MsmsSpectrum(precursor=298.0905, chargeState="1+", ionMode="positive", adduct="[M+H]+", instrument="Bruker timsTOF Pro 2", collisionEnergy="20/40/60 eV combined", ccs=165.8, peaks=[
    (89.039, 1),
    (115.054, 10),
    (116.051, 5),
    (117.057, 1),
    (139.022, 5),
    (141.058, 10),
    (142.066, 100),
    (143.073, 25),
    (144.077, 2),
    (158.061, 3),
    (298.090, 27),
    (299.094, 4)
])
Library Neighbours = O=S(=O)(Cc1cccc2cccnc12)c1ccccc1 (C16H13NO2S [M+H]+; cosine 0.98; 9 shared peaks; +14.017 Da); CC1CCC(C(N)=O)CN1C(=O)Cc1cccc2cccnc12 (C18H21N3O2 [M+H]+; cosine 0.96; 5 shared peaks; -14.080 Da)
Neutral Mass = 297.0823
Candidate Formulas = C10H15N7S2 (+0.6 ppm), C8H16ClN5O5 (-2.6 ppm), C17H15NO2S (+2.9 ppm), C14H14ClF2N3 (-4.1 ppm), C11H15ClF3N3O (-7.9 ppm); 37 CHNOPSFCl formulas within 10 ppm
Formula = C17H15NO2S
Precursor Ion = C17H16NO2S+
Fragments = 142.066 C10H8N+, 141.058 C10H7N+, 139.022 C7H7OS+
Smiles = Cc1ccc(S(=O)(=O)Cc2cccc3cccnc23)cc1
Name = 8-[(4-methylbenzenesulfonyl)methyl]quinoline
